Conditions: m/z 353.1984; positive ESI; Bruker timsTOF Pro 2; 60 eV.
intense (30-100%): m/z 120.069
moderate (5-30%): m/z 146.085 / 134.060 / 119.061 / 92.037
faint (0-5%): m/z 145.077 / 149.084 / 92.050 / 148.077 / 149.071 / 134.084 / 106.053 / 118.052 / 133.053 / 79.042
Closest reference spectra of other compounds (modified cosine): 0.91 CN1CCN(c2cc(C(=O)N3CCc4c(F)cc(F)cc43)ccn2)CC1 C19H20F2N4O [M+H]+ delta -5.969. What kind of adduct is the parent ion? [M+H]+. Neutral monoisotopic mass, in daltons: 352.1899. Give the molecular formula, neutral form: C20H24N4O2. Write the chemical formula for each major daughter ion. 146.085 C9H10N2+; 145.077 C9H9N2+; 134.060 C8H8NO+; 120.069 C7H8N2+; 119.061 C7H7N2+; 92.037 C5H4N2+. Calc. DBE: 11. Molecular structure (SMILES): COc1ccc2c(c1)CCN2C(=O)c1ccnc(N2CCN(C)CC2)c1. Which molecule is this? 5-methoxy-1-[2-(4-methylpiperazin-1-yl)pyridine-4-carbonyl]-2,3-dihydro-1H-indole.
